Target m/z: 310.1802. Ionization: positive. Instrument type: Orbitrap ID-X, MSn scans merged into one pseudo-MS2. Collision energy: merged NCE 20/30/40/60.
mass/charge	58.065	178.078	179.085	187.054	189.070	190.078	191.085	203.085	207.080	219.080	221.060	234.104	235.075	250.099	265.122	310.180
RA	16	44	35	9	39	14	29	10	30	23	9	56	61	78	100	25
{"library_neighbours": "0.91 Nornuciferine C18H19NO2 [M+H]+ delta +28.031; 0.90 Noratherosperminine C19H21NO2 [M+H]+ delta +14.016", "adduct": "[M+H]+", "candidate_formulas": "C20H23NO2 (+0.1 ppm), C12H25ClFN5O (-0.8 ppm), C10H21F2N7O2 (+1.4 ppm), C15H24ClN5 (+2.9 ppm), C14H29Cl2N3 (-3.0 ppm); 11 CHNOPSFCl formulas within 5 ppm", "formula": "C20H23NO2", "precursor_ion": "C20H24NO2+", "fragments": "265.122 C18H17O2+, 250.099 C17H14O2+, 235.075 C16H11O2+, 234.104 C17H14O+, 207.080 C15H11O+, 189.070 C15H9+, 179.085 C14H11+, 178.078 C14H10+", "np_class": "Alkaloids; Tyrosine alkaloids; Aporphine alkaloids", "smiles": "COc1cc(CCN(C)C)c2ccc3ccccc3c2c1OC", "name": "Atherosperminine"}
